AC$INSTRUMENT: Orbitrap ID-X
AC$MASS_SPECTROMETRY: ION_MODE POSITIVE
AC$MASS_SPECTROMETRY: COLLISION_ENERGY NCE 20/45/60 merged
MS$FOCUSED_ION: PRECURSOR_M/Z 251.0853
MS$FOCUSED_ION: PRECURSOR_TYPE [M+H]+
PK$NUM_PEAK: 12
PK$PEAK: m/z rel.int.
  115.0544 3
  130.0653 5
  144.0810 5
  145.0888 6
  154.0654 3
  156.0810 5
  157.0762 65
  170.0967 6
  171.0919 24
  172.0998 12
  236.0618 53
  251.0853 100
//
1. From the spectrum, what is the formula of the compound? C12H14N2O2S
2. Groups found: aniline nitrogen; sulfonamide; benzene ring
3. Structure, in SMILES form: CN(C)c1cccc2c(S(N)(=O)=O)cccc12
4. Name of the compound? Dansylamide
